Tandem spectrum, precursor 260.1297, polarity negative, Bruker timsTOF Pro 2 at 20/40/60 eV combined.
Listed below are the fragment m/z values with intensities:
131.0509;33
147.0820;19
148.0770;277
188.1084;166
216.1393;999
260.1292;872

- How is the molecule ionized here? [M-H]-
- Mass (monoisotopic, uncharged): 261.1365
- What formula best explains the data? C15H19NO3
- Major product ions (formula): 216.1393 C14H18NO-, 188.1084 C12H14NO-, 148.0770 C9H10NO-
- Structure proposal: C1(C)(NC(=O)CCc2ccc(C(=O)O)cc2)CCC1
